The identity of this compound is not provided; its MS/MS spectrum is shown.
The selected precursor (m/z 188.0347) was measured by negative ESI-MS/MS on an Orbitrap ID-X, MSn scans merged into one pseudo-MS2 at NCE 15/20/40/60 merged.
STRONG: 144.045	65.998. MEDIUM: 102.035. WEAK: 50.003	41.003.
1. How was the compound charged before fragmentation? [M-H]-
2. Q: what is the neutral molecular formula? C10H7NO3
3. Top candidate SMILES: O=C(O)c1cnoc1-c1ccccc1
4. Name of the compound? 5-Phenylisoxazole-4-carboxylic acid
